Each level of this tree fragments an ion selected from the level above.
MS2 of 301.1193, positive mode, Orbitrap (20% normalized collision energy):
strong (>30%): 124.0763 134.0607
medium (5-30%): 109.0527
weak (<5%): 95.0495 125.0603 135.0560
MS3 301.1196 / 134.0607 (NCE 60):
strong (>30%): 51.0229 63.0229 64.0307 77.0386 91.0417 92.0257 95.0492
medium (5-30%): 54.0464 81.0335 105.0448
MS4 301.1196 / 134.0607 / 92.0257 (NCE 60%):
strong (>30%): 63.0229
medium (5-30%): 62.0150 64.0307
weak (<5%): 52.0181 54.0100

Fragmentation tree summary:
C16H17N2O4+, minus C8H9NO3 gives C8H8NO+, minus C2H4N gives C6H4O+
Q: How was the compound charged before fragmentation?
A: [M+H]+
Q: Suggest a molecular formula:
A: C16H16N2O4
Q: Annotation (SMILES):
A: COc1ccc(C=NOC(=O)Nc2ccccc2OC)cc1
